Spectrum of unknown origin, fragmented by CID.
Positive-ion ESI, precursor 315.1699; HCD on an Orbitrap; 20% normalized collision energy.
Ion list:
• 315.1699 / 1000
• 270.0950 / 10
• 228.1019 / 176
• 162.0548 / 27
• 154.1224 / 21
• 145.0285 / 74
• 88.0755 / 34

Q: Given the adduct [M+H]+, what is the neutral mass? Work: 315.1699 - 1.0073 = 314.1626 Da.
Tolerance 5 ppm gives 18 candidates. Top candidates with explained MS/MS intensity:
C18H22N2O3 -1.3 ppm, 97%
C13H23ClN6O +1.4 ppm, 89%
C9H24FN6O3P -1.7 ppm, 89%
Fragments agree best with C18H22N2O3, which has 9 rings plus double bonds and a -1.3 ppm error.
Identify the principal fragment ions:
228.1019 C14H14NO2+, loss of morpholine (C4H9NO)
145.0285 C9H5O2+, loss of C9H18N2O
88.0755 C4H10NO+, loss of C14H13NO2
Fragment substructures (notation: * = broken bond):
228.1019 *C1(CNC(=O)c2cc3ccccc3o2)CCC1
145.0285 *C(=O)c1cc2ccccc2o1
88.0755 *N1CCOCC1
Final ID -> C1COCCN1C1(CNC(=O)c2cc3ccccc3o2)CCC1 | C18H22N2O3
